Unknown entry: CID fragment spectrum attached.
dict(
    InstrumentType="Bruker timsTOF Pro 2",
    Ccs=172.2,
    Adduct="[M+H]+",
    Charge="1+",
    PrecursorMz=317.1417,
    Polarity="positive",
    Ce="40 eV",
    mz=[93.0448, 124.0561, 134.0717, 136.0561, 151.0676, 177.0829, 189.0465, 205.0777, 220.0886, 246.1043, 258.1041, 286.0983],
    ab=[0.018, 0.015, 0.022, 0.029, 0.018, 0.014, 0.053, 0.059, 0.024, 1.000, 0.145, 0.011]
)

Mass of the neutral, [M+H]+ basis: 317.1417 - 1.0073 = 316.1344 Da
47 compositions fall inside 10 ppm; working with C16H17FN4O2 (+2.8 ppm; RDBE 10).
Diagnostic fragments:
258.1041 C14H13FN3O+, loss of C2H5NO
246.1043 C13H13FN3O+, loss of C3H5NO
189.0465 C10H6FN2O+, loss of C6H12N2O
Matched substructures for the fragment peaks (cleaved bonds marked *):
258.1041 *CCC(*)N(C)c1nccc(Oc2ccc(F)cc2)n1
246.1043 *CC(*)N(C)c1nccc(Oc2ccc(F)cc2)n1
189.0465 *c1nccc(Oc2ccc(F)cc2)n1
These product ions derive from CN1CCC(N(C)c2nccc(Oc3ccc(F)cc3)n2)C1=O, molecular formula C16H17FN4O2.
